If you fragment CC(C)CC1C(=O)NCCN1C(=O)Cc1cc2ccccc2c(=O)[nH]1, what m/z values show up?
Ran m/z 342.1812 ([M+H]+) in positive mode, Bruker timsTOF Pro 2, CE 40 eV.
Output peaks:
strong [above 30% of base peak]:
158.0606 [C10H8NO+]
medium [5-30%]:
129.1394 [C7H17N2+]	131.0500	186.0558 [C11H8NO2+]	229.0978 [C13H13N2O2+]
weak [below 5%]:
86.0973 [C5H12N+]	103.0555	112.1127 [C7H14N+]	128.1080 [C7H14NO+]	130.0661 [C9H8N+]	139.1242 [C8H15N2+]	157.1339 [C8H17N2O+]	185.0709 [C11H9N2O+]
Ion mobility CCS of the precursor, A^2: 183.7
